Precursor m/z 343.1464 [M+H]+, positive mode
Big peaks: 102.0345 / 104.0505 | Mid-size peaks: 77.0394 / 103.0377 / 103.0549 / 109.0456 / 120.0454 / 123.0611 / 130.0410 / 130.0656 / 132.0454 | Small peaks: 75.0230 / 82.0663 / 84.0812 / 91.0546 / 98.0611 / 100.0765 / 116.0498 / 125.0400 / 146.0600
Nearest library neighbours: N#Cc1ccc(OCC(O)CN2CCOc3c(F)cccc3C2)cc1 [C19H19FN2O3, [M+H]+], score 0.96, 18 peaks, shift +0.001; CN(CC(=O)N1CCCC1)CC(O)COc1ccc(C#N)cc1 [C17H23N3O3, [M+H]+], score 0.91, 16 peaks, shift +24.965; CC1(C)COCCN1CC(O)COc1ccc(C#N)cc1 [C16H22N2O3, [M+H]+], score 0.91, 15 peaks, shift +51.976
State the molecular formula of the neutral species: C19H19FN2O3
Anything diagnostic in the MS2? 109.0456 = fluorobenzyl; 91.0546 = benzyl/tropylium
Key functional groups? alcohol, tertiary amine, nitrile, benzene ring, aryl fluoride
Inferred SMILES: N#Cc1ccc(OCC(O)CN2CCOc3cccc(F)c3C2)cc1
Instrument: Bruker timsTOF Pro 2
Collision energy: 60 eV
Collision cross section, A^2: 183.3
